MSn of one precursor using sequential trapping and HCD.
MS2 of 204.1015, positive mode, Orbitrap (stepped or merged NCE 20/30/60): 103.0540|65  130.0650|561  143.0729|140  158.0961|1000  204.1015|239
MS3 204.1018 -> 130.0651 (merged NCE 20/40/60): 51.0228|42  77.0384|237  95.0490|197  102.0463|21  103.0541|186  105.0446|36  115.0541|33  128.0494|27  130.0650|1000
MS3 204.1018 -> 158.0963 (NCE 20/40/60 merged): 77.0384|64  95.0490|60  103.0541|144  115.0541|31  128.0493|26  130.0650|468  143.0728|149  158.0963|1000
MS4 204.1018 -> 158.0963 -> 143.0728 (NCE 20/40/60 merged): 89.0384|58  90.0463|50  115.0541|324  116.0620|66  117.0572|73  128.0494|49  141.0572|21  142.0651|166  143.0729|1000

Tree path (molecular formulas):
C12H14NO2+ -(C3H6O2)-> C9H8N+
C12H14NO2+ -(CH2O2)-> C11H12N+ -(CH3)-> C10H9N+
{"adduct": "[M+H]+", "formula": "C12H13NO2", "smiles": "n1(CC)cc(CC(=O)O)c2ccccc21"}
